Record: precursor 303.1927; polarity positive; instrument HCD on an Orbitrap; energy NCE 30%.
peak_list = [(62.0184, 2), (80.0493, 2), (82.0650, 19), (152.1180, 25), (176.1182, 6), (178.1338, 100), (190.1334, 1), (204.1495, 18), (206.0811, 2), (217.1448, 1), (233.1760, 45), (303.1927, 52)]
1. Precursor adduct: [M+H]+
2. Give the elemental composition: C15H22N6O
3. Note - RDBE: 8
4. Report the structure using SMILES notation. c1(C(C)(C)C)ccc(N2CCN(Cc3ncon3)CC2)nn1
5. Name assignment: 3-tert-butyl-6-{4-[(1,2,4-oxadiazol-3-yl)methyl]piperazin-1-yl}pyridazine
